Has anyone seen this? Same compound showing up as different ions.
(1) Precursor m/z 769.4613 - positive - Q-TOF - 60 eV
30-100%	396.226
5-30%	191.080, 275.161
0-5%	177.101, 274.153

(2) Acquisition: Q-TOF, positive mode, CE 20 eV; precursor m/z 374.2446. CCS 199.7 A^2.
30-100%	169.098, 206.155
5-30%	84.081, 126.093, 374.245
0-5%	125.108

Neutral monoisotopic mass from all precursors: 373.2360 from 769.4613 as [2M+Na]+; 373.2373 from 374.2446 as [M+H]+.
- Give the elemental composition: C21H31N3O3
- Fragment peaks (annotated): from the [2M+Na]+ precursor, 396.226 C21H31N3NaO3+; 191.080 C8H12N2NaO2+; 177.101 C8H14N2NaO+
- Give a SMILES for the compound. Cc1cccc(C)c1OC1CCN(C(=O)NC(C)CN2CCCC2=O)CC1
